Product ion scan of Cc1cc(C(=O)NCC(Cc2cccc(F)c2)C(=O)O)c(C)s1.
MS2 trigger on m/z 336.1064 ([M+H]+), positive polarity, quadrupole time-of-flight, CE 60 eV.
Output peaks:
   ProductMz    INTENSITY
     65.0395            2
     67.0550            9
     70.9956            7
     77.0393           23
     78.0467           13
     82.9954            2
     85.0114            4
    109.0450            3
    111.0268           60
    115.0549            4
    133.0452            2
    135.0611            2
    139.0217          100
CCS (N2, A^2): 173.6
